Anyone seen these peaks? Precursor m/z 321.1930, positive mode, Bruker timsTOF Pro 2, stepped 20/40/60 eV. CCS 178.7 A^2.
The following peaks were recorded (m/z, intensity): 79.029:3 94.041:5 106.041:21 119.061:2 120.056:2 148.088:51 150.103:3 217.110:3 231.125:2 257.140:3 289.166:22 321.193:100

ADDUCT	[M+H]+
FORMULA	C16H24N4O3
SMILES	COCC1CC(OC)CN1C(=O)c1ccnc(N2CCCC2)n1
